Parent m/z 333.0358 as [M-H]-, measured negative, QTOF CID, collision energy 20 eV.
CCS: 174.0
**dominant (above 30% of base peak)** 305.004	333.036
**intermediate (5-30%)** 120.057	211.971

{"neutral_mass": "334.0429", "precursor_ion": "C14H14BrN4O-", "neutral_losses": "C2H4 (ethylene) to 305.004", "formula": "C14H15BrN4O", "groups": "amide, benzene ring, aryl bromide", "smiles": "c1(C2(NC(=O)c3ccc(C)c(Br)c3)CCC2)nnc[nH]1"}
